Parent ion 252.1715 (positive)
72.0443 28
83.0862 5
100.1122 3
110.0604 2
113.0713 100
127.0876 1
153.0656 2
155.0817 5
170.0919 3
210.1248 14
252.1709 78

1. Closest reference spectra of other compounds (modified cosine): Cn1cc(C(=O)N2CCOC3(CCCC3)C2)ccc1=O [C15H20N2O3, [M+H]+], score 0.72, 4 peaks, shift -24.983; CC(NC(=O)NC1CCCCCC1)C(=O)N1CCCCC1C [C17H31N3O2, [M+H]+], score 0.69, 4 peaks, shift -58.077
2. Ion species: [M+H]+
3. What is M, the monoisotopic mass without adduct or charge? 251.1634
4. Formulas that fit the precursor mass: C10H22FN3O3 (-1.2 ppm), C11H26NO3P (-3.2 ppm), C13H21N3O2 (+3.4 ppm), C12H26ClNO2 (-3.9 ppm), C8H22ClN7 (+6.8 ppm)
5. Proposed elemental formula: C13H21N3O2
6. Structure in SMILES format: C=CCC(CC)NC(=O)Nc1c(CC)noc1C
7. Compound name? 1-(3-ethyl-5-methyl-1,2-oxazol-4-yl)-3-(hex-5-en-3-yl)urea
8. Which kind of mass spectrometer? Bruker timsTOF Pro 2
9. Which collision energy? 20/40/60 eV combined
10. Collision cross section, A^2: 157.8
